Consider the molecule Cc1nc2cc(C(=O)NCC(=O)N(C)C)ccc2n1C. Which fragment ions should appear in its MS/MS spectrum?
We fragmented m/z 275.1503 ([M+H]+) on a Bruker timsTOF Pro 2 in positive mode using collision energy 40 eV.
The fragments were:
202.098 / 100 "C11H12N3O+" | 146.084 / 59 "C9H10N2+" | 145.077 / 43 "C9H9N2+" | 173.072 / 42 "C10H9N2O+"
130.053 / 4 "C8H6N2+" | 159.092 / 3 | 104.050 / 3
CCS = 172.6
